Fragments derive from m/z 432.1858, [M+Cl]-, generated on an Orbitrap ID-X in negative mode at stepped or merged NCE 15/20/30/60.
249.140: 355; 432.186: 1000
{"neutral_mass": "397.2166", "formula": "C23H28FN3O2", "fragments": "249.140 C14H18FN2O-", "smiles": "CC1(C(=O)NCc2ccc(F)cc2)CCCN(C(=O)NCCc2ccccc2)C1", "name": "N3-[(4-FLUOROPHENYL)METHYL]-3-METHYL-N1-(2-PHENYLETHYL)PIPERIDINE-1,3-DICARBOXAMIDE"}
